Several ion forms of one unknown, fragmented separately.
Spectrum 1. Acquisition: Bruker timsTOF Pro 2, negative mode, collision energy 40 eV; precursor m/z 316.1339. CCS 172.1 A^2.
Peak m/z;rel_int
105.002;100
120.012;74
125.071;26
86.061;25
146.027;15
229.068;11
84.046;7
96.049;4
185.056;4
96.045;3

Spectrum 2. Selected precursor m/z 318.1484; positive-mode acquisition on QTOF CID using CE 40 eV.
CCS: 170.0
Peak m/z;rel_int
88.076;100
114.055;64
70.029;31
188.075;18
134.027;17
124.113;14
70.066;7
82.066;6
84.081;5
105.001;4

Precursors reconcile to 317.1412 from 316.1339 as [M-H]-; 317.1411 from 318.1484 as [M+H]+.
FORMULA: C13H23N3O4S
FRAGMENTS: from the [M+H]+ precursor, 188.075 C8H14NO2S+, 134.027 C4H8NO2S+, 114.055 C5H8NO2+, 88.076 C4H10NO+, 70.029 C3H4NO+
SMILES: O=C(NC1CCCN(S(=O)(=O)C2CC2)C1)N1CCOCC1
NAME: N-[(3R)-1-(cyclopropanesulfonyl)piperidin-3-yl]morpholine-4-carboxamide
